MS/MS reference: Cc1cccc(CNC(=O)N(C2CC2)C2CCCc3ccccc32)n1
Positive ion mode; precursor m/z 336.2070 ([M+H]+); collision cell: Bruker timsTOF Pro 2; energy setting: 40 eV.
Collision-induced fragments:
│ m/z │ Height │ Ion │
│ 79.0550 │ 2 │ C6H7+ │
│ 91.0548 │ 11 │ C7H7+ │
│ 106.0656 │ 45 │ C7H8N+ │
│ 123.0921 │ 37 │ C7H11N2+ │
│ 129.0707 │ 3 │ C10H9+ │
│ 131.0859 │ 100 │ C10H11+ │
│ 149.0713 │ 26 │ C8H9N2O+ │
Ion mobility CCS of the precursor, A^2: 180.3
